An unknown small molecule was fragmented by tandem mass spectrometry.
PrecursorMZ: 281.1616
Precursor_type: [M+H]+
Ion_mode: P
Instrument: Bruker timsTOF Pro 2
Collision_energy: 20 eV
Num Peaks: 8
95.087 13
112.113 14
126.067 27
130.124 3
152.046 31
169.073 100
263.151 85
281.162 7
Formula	C13H20N4O3
Smiles	COc1cc(NC(=O)NCC2(O)CCCCC2)ncn1
